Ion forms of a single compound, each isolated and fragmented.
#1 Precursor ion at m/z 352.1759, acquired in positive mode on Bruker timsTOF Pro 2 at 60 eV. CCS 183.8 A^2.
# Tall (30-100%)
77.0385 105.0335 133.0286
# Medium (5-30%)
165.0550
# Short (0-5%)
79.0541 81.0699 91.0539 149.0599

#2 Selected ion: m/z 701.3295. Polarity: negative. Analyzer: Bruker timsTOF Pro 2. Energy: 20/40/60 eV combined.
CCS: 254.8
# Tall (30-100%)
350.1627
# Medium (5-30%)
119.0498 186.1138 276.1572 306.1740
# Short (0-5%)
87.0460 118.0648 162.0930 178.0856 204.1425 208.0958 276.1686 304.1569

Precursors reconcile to 351.1686 from 352.1759 as [M+H]+, 351.1684 from 701.3295 as [2M-H]-.
1. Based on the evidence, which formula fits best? C18H25NO6
2. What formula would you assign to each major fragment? from the [2M-H]- precursor, 350.1627 C18H24NO6-, 306.1740 C17H24NO4-, 186.1138 C9H16NO3-, 178.0856 C10H12NO2-, 119.0498 C8H7O-
3. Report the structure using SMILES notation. COc1ccc(CNC(=O)C(C)OCC2CCCCO2)cc1C(=O)O
